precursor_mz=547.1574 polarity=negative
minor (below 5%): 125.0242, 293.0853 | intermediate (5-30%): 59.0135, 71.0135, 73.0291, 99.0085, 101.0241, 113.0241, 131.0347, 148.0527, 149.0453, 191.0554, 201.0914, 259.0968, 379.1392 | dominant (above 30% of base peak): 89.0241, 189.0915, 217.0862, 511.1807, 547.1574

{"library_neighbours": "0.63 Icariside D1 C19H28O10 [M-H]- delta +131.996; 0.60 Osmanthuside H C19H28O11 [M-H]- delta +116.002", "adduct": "[M+Cl]-", "formula": "C24H32O12", "fragments": "511.1807 C24H31O12-; 217.0862 C13H13O3-; 189.0915 C12H13O2-; 89.0241 C3H5O3-; 59.0135 C2H3O2-", "neutral_losses": "ClH (hydrogen chloride) to 511.1807", "rdbe": "9", "smiles": "C=C(COC1OC(COC2OCC(O)(CO)C2O)C(O)C(O)C1O)C1Cc2cc(C(C)=O)ccc2O1", "instrument": "Orbitrap ID-X", "collision_energy": "merged NCE 20/30/60"}
